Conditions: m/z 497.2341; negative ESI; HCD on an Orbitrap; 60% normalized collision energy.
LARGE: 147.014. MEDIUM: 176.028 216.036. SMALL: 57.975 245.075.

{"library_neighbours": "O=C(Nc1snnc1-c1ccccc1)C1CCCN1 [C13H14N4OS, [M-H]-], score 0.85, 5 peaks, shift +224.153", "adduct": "[M-H]-", "neutral_mass": "498.2413", "candidate_formulas": "C25H34N6O3S (+0.1 ppm), C17H38N8O5S2 (+1.4 ppm), C20H41Cl2N6O2P (+1.6 ppm), C24H38N2O7S (+2.8 ppm), C17H38F3N4O7P (-3.3 ppm); 123 CHNOPSFCl formulas within 5 ppm", "formula": "C25H34N6O3S", "class": "Amino acids, peptides, and analogues", "smiles": "CNC(C)C(=O)NC(C(=O)N1CCCC1C(=O)Nc1snnc1-c1ccccc1)C1CCCCC1"}
